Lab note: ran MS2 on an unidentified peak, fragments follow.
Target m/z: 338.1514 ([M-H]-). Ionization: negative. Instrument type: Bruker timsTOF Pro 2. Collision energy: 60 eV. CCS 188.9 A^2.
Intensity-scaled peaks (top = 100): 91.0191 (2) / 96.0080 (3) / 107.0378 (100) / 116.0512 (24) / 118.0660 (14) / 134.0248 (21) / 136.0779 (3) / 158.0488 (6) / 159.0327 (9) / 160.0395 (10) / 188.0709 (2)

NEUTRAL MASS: 339.1583
PRECURSOR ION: C19H20N3O3-
FRAGMENTS: 160.0395 C9H6NO2-; 134.0248 C7H4NO2-; 118.0660 C8H8N-; 116.0512 C8H6N-; 107.0378 C6H5NO-
FORMULA: C19H21N3O3
RDBE: 11
GROUPS: amide; lactam; benzene ring; pyridine
SMILES: CCOc1cccc(NC(=O)C2CC(=O)N(C)C2c2cccnc2)c1
